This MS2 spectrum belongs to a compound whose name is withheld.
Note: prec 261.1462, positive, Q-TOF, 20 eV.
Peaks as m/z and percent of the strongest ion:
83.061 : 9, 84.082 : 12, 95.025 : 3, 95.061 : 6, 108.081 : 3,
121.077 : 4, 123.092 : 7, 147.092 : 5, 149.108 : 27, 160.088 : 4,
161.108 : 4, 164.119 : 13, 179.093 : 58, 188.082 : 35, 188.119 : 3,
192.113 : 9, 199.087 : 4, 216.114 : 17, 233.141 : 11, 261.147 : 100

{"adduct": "[M+H]+", "formula": "C12H16N6O", "smiles": "Cn1nccc1C1CCCCN1C(=O)c1c[nH]nn1"}
